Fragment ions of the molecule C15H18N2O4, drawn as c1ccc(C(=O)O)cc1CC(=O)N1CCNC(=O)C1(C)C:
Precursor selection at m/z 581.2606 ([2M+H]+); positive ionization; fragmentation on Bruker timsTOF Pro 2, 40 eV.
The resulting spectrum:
Mz = { 263.1397,291.1343,129.1012,248.0940,206.0800,206.0845,245.1293 };
intensity = { 999,485,187,100,80,61,54 };
CCS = 231.4
